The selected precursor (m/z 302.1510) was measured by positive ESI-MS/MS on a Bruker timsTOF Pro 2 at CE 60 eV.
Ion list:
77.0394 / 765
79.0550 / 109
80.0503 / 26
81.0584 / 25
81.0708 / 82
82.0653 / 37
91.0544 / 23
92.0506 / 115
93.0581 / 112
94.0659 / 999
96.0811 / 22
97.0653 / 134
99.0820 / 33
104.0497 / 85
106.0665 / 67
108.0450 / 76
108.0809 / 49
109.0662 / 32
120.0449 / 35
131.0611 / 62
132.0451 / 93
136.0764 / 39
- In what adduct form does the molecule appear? [M+H]+
- Computed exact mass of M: 301.1426
- Write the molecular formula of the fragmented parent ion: C16H20N3O3+
- Which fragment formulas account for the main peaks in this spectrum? 97.0653 C6H9O+; 94.0659 C6H8N+; 77.0394 C6H5+
- Fragment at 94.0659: C6H8N+
- Precursor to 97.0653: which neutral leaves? C10H11N3O2
- Which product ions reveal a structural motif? 77.0394 = phenyl
- Anyone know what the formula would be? C16H19N3O3
- Total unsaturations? 9
- Substructures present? amide, benzene ring
- Assigned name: 2-[5-(3-methyloxan-4-yl)-1,2,4-oxadiazol-3-yl]-N-phenylacetamide
- Candidate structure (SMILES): CC1COCCC1c1nc(CC(=O)Nc2ccccc2)no1
